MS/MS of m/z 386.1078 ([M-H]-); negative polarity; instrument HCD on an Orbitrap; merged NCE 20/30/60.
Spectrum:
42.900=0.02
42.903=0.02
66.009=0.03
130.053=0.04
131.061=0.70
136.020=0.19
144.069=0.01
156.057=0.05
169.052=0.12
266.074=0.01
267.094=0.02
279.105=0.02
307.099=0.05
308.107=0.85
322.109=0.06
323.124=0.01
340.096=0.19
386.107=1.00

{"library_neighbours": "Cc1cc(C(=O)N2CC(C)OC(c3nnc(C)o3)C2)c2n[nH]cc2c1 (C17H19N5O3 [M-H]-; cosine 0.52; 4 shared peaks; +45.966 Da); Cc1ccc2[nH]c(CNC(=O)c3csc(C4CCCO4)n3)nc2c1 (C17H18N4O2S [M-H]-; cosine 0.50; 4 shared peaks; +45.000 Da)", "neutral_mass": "387.1165", "formula": "C18H18FN5O2S", "name": "Atuveciclib", "smiles": "COc1cc(F)ccc1-c1ncnc(Nc2cccc(CS(C)(=N)=O)c2)n1"}
